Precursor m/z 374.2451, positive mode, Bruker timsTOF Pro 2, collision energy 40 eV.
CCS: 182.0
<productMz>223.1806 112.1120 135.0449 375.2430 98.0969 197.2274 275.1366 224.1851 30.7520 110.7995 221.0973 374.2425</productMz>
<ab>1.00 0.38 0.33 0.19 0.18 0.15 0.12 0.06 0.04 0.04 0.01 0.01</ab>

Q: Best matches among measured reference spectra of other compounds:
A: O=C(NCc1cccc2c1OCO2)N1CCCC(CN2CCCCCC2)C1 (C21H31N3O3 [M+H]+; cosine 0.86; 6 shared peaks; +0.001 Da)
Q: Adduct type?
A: [M+H]+
Q: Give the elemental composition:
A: C21H31N3O3
Q: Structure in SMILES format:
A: CC1CCN(CC2CCCN(C(=O)NCc3cccc4c3OCO4)C2)CC1
